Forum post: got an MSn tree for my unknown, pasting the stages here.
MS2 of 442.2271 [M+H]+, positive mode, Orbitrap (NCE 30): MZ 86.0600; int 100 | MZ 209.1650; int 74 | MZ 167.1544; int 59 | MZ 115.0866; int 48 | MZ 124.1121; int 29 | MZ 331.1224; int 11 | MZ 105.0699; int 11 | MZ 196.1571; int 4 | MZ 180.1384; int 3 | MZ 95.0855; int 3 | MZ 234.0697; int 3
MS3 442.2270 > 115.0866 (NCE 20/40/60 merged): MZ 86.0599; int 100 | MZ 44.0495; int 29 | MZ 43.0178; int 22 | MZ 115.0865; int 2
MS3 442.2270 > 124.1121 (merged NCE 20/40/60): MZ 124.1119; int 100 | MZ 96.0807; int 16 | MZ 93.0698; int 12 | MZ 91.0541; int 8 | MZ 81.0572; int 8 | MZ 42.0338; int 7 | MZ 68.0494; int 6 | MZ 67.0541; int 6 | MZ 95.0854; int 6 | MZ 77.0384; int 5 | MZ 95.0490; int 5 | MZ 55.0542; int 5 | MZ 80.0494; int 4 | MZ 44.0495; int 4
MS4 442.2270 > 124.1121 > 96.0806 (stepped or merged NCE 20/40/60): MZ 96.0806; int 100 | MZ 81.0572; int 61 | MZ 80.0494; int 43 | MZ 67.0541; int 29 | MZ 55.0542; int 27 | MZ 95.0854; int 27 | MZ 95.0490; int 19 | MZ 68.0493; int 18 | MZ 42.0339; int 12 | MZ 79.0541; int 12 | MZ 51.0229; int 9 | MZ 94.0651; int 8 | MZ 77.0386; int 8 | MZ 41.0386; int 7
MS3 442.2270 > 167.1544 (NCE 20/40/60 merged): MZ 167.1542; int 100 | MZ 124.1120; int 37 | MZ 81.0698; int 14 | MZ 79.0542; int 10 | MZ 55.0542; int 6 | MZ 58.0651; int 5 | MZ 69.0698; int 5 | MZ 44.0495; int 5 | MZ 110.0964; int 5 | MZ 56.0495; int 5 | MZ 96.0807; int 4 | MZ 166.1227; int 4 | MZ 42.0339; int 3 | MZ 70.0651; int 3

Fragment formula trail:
C23H32N5O2S+ -(C18H21N3OS)-> C5H11N2O+
C23H32N5O2S+ -(C15H18N4O2S)-> C8H14N+ -(C2H4)-> C6H10N+
C23H32N5O2S+ -(C13H13N3O2S)-> C10H19N2+
Question: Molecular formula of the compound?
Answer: C23H31N5O2S
Question: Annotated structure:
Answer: CC(=O)N1CCN(Cc2nnc(C(=O)NCc3ccc(C)cc3)s2)CC12CCCCC2
